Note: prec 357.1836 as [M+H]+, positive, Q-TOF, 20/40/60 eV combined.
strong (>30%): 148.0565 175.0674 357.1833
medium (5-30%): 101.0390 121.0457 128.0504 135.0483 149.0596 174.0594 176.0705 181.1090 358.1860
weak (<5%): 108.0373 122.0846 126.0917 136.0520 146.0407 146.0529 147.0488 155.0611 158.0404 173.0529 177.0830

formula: C18H21FN6O
smiles: COC1CN(Cc2ccnn2-c2ccc(F)cc2)CC1c1cn(C)nn1
